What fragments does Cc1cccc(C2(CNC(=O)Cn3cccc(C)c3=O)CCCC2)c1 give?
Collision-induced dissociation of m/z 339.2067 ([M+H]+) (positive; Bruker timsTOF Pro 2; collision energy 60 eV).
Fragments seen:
92.050 100
122.059 22
65.039 8
149.071 6
94.065 6
